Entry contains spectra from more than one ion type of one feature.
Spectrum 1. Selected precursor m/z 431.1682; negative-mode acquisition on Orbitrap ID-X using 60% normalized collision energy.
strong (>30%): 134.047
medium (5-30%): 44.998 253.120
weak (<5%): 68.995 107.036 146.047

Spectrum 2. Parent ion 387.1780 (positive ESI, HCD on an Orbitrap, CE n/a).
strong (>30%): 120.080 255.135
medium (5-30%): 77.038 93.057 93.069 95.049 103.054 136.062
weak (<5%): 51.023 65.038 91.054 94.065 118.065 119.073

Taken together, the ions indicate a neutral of 386.1700 from 431.1682 as [M+HCOO]-, 386.1707 from 387.1780 as [M+H]+.
- Provide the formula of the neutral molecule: C18H22N6O4
- Note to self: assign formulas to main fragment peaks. from the [M+HCOO]- precursor, 146.047 C6H4N5-, 134.047 C5H4N5-
- Molecule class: Nucleosides, nucleotides, and analogues > Purine nucleosides
- Compound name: APNEA
- Translate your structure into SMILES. C1(O)C(CO)OC(n2cnc3c(NCCc4ccc(N)cc4)ncnc32)C1O
